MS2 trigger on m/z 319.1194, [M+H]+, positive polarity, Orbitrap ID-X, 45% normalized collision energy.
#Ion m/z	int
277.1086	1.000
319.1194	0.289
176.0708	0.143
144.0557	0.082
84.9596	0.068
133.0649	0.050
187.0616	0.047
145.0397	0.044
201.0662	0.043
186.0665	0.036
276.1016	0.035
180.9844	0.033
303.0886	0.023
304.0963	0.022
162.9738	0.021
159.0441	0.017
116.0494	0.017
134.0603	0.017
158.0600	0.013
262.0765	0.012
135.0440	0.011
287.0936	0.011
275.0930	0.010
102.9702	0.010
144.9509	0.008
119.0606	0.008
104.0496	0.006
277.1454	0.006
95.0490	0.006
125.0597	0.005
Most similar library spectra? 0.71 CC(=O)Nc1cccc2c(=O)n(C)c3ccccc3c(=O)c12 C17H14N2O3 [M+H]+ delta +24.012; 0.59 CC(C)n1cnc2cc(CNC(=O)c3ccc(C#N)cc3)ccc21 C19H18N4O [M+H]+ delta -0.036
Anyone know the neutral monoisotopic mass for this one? 318.1117
What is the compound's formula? C18H14N4O2
Assign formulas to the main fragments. 277.1086 C16H13N4O+
Double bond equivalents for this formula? 14
Assigned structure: c1cccc(-c2nc3nc(-c4cccc(OC)c4)cc(=O)n3[nH]2)c1
